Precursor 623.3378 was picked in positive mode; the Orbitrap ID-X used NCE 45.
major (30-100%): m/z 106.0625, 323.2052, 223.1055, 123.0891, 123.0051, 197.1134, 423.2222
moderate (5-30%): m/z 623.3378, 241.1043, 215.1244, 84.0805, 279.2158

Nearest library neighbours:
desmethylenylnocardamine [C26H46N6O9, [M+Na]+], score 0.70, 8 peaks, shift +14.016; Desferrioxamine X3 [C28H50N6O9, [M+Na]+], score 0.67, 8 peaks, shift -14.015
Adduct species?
[M+Na]+
Deduce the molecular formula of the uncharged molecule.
C27H48N6O9
Unsaturation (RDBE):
7
Superclass/class:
Macrolactams
Putative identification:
Nocardamine
Propose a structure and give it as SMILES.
O=C1CCC(=O)N(O)CCCCCNC(=O)CCC(=O)N(O)CCCCCNC(=O)CCC(=O)N(O)CCCCCN1
Known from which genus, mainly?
Streptomyces
